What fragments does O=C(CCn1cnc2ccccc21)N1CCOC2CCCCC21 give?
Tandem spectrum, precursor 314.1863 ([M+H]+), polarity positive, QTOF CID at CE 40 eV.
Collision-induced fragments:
<pre>
• 70.0288   12% (C3H4NO+)
• 79.0544   4% (C6H7+)
• 81.0698   15% (C6H9+)
• 98.0602   56% (C5H8NO+)
• 116.0710   10% (C5H10NO2+)
• 168.1024   4% (C9H14NO2+)
• 173.0709   2% (C10H9N2O+)
• 196.1336   100% (C11H18NO2+)
</pre>
CCS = 178.6
